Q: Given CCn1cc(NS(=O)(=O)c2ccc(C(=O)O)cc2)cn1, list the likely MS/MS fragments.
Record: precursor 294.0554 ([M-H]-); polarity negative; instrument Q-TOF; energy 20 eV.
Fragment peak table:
#M/Z,Relative
139.994,0.14
141.001,1.00
222.035,0.06
250.065,0.42
294.056,0.31
Collision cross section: 164.1
